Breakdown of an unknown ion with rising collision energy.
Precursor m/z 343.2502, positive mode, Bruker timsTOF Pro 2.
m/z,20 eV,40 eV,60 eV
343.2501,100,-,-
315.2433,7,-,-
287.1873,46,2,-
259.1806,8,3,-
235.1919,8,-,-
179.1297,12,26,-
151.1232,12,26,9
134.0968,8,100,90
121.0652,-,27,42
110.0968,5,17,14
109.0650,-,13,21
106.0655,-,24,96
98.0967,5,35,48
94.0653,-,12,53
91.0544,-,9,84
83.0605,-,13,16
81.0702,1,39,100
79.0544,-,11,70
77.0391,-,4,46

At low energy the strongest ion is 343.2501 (C20H31N4O+), but at high energy 81.0702 (C6H9+) outgrows it.
Adduct	[M+H]+
Fragments	287.1873 C16H23N4O+; 179.1297 C9H15N4+; 134.0968 C9H12N+; 121.0652 C8H9O+; 110.0968 C7H12N+; 109.0650 C7H9O+; 106.0655 C7H8N+; 98.0967 C6H12N+
Formula	C20H30N4O
Smiles	Cc1cccc(OC2CCCCC2NCc2cn(C(C)(C)C)nn2)c1
